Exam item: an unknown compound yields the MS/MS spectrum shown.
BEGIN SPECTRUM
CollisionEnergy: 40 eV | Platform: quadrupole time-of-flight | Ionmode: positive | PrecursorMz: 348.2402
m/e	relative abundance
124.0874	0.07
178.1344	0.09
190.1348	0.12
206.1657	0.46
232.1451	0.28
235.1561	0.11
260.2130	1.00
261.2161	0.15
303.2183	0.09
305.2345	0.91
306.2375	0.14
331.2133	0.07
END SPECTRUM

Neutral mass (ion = [M+H]+): 348.2402 - 1.0073 = 347.2329 Da.
Neutral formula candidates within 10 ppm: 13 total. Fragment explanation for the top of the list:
C15H30FN5O3 -1.0 ppm, 64%
C18H29N5O2 +2.3 ppm, 92%
C13H27F2N9 -8.1 ppm, 18%
C23H29N3 -9.3 ppm, 46%
Most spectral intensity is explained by C18H29N5O2; it sits at +2.3 ppm with RDBE 7.
Proposed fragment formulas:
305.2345 C17H29N4O+, loss of isocyanic acid (CHNO)
260.2130 C16H26N3+, loss of C2H4N2O2
235.1561 C12H19N4O+, loss of C6H11NO
232.1451 C13H18N3O+, loss of C5H12N2O
206.1657 C12H20N3+, loss of C6H10N2O2
190.1348 C11H16N3+, loss of C7H14N2O2
178.1344 C10H16N3+, loss of C8H14N2O2
Bond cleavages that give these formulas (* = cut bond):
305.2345 *NC(CCC)C(=O)Nc1cnc(N2CCCCC2C)c(C)c1
232.1451 *C(=O)Nc1cnc(N2CCCCC2C)c(C)c1
206.1657 *Nc1cnc(N2CCCCC2C)c(C)c1
What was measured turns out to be C1CCCN(c2ncc(NC(=O)C(CCC)NC(N)=O)cc2C)C1C, i.e. C18H29N5O2.
Stereochemistry: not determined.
